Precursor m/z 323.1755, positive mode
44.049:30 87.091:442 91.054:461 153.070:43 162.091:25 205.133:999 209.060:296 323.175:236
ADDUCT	[M+H]+
NEUTRAL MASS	322.1681
FORMULA	C20H22N2O2
SMILES	O=C(Cc1ccccc1)N1CCN(C(=O)Cc2ccccc2)CC1
NAME	1,4-bis(phenylacetyl)piperazine
INSTRUMENT	Orbitrap ID-X
COLLISION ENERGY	stepped or merged NCE 20/30/60
